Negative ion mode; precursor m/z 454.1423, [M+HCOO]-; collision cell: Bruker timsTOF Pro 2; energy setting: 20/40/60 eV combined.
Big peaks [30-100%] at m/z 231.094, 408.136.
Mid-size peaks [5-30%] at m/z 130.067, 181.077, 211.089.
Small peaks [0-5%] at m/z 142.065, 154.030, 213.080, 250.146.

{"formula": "C22H20FN3O4", "smiles": "O=C(NCc1ccc2c(c1)OCO2)C1CCOC1c1cnn(-c2ccccc2F)c1", "name": "(2S,3S)-N-[(1,3-dioxaindan-5-yl)methyl]-2-[1-(2-fluorophenyl)-1H-pyrazol-4-yl]oxolane-3-carboxamide"}
